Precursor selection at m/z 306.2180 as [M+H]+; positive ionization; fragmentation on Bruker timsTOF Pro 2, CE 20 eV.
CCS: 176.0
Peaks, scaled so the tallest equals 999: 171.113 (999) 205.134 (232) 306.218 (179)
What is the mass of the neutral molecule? 305.2103. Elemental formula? C17H27N3O2. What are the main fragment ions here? 205.134 C12H17N2O+; 171.113 C8H15N2O2+. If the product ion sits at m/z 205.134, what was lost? C5H11NO. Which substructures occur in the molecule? alcohol, aniline nitrogen, urea, benzene ring, piperidine. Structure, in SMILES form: CCN(CCNC(=O)N1CCC(O)CC1)c1ccccc1C. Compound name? N-{2-[ethyl(2-methylphenyl)amino]ethyl}-4-hydroxypiperidine-1-carboxamide.
